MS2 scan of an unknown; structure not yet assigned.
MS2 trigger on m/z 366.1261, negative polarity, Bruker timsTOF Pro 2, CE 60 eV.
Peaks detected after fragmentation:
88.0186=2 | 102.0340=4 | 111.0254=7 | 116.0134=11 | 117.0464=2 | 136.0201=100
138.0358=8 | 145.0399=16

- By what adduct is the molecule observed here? [M-H]-
- Assigned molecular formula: C20H18FN3O3
- How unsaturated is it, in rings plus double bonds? 13
- Best-matching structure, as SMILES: CC1(C)CC(NC(=O)c2n[nH]c(=O)c3ccccc23)c2ccc(F)cc2O1
- What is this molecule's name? N-(7-fluoro-2,2-dimethyl-3,4-dihydro-2H-1-benzopyran-4-yl)-4-oxo-3,4-dihydrophthalazine-1-carboxamide
